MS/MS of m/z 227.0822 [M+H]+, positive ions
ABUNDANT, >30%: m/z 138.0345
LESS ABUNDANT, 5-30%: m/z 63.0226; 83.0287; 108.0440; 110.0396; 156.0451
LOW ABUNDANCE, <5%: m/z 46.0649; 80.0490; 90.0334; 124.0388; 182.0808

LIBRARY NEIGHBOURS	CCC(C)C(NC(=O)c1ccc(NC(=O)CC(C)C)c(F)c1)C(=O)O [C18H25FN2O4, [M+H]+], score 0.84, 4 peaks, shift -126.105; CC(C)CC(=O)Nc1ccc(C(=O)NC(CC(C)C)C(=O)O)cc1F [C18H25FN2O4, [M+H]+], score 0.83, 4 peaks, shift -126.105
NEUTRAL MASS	226.0754
CANDIDATE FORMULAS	C6H10N8S (0.0 ppm), C7H16Cl2N4 (-1.2 ppm), C10H11FN2O3 (-2.0 ppm), C13H10N2O2 (+3.1 ppm), C11H15O3P (-4.2 ppm); 7 CHNOPSFCl formulas within 5 ppm
FORMULA	C10H11FN2O3
FRAGMENTS	156.0451 C7H7FNO2+; 138.0345 C7H5FNO+; 110.0396 C6H5FN+; 108.0440 C6H6NO+; 90.0334 C6H4N+
SMILES	CCNC(=O)Nc1cccc(F)c1C(=O)O
INSTRUMENT	Orbitrap ID-X
COLLISION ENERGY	NCE 20/30/60 merged
